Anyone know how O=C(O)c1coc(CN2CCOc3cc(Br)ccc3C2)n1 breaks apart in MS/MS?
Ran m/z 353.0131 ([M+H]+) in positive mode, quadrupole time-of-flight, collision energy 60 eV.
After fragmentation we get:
184.960	30
168.965	15
134.072	33
132.057	100
131.050	29
105.070	16
104.063	21
CCS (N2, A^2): 174.2
